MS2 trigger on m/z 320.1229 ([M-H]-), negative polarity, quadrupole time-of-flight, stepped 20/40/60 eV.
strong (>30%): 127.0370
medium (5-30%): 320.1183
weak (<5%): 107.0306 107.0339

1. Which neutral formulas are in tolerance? C19H19N3S (+0.6 ppm), C16H20FN3OS (-2.9 ppm), C10H19F4N3O4 (-3.1 ppm), C16H17F2N3O2 (+4.0 ppm), C14H25FNO2PS (-8.1 ppm); 40 CHNOPSFCl formulas within 10 ppm
2. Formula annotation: C16H17F2N3O2
3. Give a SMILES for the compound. Cn1ccnc1C1OCCC1NC(=O)Cc1ccc(F)c(F)c1
